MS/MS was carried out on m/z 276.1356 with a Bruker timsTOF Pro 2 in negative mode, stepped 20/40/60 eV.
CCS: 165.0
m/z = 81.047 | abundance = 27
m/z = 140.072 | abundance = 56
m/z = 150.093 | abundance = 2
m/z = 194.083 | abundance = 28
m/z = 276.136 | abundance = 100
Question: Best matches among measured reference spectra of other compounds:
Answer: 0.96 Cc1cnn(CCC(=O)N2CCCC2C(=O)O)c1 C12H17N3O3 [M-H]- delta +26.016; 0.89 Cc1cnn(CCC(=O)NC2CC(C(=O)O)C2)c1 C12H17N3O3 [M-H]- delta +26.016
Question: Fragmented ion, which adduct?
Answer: [M-H]-
Question: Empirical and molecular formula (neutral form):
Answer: C14H19N3O3
Question: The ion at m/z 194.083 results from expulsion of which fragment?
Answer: C4H6N2
Question: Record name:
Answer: rac-(1R,2R,4S,5S)-4-[3-(4-methyl-1H-pyrazol-1-yl)propanamido]bicyclo[3.1.0]hexane-2-carboxylic acid
Question: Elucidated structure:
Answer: Cc1cnn(CCC(=O)NC2CC(C(=O)O)C3CC23)c1
